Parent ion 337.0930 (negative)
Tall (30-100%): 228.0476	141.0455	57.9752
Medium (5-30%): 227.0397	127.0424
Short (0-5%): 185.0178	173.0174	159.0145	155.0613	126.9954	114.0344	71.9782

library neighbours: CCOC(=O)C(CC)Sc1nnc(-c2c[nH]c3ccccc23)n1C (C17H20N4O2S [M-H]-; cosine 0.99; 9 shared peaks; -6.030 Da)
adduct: [M-H]-
candidate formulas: C18H15FN4S (+0.4 ppm), C17H14N4O4 (-3.6 ppm), C8H21F2N4O4PS (+4.0 ppm), C17H19FO4S (+4.3 ppm); 43 CHNOPSFCl formulas within 5 ppm
formula: C18H15FN4S
smiles: Cn1c(SCc2ccc(F)cc2)nnc1-c1c[nH]c2ccccc12
instrument: Orbitrap ID-X
collision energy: NCE 60%
